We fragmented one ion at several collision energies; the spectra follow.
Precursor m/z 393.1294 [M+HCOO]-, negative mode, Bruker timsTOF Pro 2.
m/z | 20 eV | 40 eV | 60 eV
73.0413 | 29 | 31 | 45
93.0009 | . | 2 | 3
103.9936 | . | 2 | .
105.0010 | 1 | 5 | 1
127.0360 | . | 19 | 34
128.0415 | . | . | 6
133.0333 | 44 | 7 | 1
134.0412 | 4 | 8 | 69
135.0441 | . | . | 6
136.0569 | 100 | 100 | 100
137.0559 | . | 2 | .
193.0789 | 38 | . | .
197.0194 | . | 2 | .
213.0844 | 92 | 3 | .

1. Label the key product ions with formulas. 213.0844 C10H11F2N2O-, 136.0569 C8H7FN-, 134.0412 C8H5FN-, 133.0333 C5H9O2S-, 73.0413 C2H5N2O-
2. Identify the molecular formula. C15H22F2N2O3S
3. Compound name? 1-[2-(2,4-difluorophenyl)ethyl]-3-[1-(ethanesulfonyl)propan-2-yl]-3-methylurea
4. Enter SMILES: c1(F)cc(F)ccc1CCNC(=O)N(C)C(C)CS(=O)(=O)CC
